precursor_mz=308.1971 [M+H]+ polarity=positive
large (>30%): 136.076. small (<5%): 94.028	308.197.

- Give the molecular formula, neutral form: C16H25N3O3
- Structure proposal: COCCN1CCCN(C(=O)c2cccn2C(C)C)CC1=O
- Which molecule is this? 1-(2-methoxyethyl)-4-[1-(propan-2-yl)-1H-pyrrole-2-carbonyl]-1,4-diazepan-2-one
- MS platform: Bruker timsTOF Pro 2
- Energy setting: 20 eV
- Collision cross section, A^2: 172.1
